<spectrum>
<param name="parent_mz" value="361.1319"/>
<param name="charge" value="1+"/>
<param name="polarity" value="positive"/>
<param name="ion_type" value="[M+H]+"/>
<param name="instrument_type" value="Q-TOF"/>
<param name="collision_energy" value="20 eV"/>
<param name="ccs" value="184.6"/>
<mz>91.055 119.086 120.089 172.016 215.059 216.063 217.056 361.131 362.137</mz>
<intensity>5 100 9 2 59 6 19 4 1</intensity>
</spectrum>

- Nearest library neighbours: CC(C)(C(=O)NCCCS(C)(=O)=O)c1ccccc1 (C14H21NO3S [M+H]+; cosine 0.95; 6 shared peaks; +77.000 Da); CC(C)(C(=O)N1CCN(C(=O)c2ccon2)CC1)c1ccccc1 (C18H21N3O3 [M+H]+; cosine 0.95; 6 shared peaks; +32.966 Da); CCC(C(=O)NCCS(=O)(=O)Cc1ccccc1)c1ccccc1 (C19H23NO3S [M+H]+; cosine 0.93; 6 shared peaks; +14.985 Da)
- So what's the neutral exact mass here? 360.1241
- State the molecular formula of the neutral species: C19H21ClN2O3
- Determine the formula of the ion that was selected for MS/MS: C19H22ClN2O3+
- Fragment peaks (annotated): 215.059 C9H12ClN2O2+, 119.086 C9H11+
- Enter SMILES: CC(C)(C(=O)N1CCN(C(=O)c2ccc(Cl)o2)CC1)c1ccccc1
